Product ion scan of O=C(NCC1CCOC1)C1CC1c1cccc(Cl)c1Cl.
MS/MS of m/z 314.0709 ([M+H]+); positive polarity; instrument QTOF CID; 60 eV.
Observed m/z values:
	mz[178.019]=809
	mz[160.008]=40 "C10H5Cl+"
	mz[158.977]=47 "C7H5Cl2+"
	mz[150.023]=134 "C9H7Cl+"
	mz[149.016]=180 "C9H6Cl+"
	mz[143.050]=97 "C10H7O+"
	mz[115.055]=1000 "C9H7+"
	mz[114.047]=24 "C9H6+"
